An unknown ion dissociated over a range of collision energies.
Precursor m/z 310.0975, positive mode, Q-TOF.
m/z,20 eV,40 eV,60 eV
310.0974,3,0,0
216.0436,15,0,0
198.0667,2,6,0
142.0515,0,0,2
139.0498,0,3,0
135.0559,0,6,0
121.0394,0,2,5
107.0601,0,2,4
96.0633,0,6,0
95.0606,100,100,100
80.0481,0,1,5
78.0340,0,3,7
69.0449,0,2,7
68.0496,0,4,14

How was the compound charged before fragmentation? [M+H]+. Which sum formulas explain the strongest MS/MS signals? 216.0436 C7H10N3O3S+; 95.0606 C5H7N2+. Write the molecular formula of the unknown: C12H15N5O3S. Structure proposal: CNS(=O)(=O)c1ccc(C(=O)NC(C)c2cc[nH]n2)cn1.
